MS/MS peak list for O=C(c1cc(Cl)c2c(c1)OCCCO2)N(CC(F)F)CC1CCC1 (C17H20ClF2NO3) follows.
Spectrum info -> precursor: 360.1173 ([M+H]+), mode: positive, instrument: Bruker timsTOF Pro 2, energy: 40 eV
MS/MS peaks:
x=88.019 y=100.0
x=157.006 y=84.3
x=211.016 y=83.7
x=185.037 y=66.3
x=129.011 y=65.2
x=108.026 y=53.6
x=142.990 y=51.7
x=126.995 y=40.6
x=150.068 y=33.5
x=274.044 y=27.7
x=292.055 y=26.1
x=145.005 y=19.2
x=139.031 y=18.4
x=93.034 y=14.6
